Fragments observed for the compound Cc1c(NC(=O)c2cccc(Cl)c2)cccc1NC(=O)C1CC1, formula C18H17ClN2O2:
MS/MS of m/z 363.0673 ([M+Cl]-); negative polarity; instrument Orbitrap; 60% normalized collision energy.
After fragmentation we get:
(309.0787 20) = C18H14ClN2O-,(215.0816 100) = C12H11N2O2-,(197.0714 22) = C12H9N2O-,(147.0556 46) = C8H7N2O-
